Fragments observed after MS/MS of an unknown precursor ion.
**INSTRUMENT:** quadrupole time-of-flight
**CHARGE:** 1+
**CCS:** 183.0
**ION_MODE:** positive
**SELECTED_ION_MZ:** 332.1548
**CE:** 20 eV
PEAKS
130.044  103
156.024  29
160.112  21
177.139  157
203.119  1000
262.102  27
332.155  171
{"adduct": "[M+H]+", "formula": "C16H21N5OS", "smiles": "CCc1nnc(NC(=O)NC2CCN(C)C2c2ccccc2)s1"}
